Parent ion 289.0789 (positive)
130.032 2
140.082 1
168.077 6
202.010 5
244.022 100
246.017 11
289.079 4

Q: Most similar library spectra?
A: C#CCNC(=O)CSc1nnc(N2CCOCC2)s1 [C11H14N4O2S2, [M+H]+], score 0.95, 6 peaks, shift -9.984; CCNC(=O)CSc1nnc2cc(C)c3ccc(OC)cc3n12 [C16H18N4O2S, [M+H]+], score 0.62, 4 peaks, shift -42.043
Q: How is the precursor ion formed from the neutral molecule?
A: [M+H]+
Q: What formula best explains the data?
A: C10H16N4O2S2
Q: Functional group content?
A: amide, thioether, morpholine
Q: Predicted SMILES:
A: CN(C)C(=O)CSc1nnc(N2CCOCC2)s1
Q: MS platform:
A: Bruker timsTOF Pro 2
Q: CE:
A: 20 eV
Q: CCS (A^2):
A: 162.4
